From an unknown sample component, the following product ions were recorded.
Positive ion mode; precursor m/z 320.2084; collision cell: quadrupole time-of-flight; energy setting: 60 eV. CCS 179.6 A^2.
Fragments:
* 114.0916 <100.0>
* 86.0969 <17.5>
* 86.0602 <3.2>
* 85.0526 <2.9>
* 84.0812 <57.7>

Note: [M+H]+ assumed; M = 320.2084 - 1.0073 = 319.2011 Da.
Formula: C16H25N5O2, +0.9 ppm, RDBE 7 (one of 11 candidates at 10 ppm).
Which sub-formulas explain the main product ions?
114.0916 C6H12NO+, loss of C10H14N4O
86.0969 C5H12N+, loss of C11H14N4O2
86.0602 C4H8NO+, loss of C12H18N4O
84.0812 C5H10N+, loss of C11H16N4O2
Product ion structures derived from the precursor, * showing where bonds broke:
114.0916 *C1COCCN1CC
Assigned: 4-ethyl-3-[4-(3-methylpyrazin-2-yl)piperazine-1-carbonyl]morpholine / C16H25N5O2 / C1(C(=O)N2CCN(c3nccnc3C)CC2)COCCN1CC
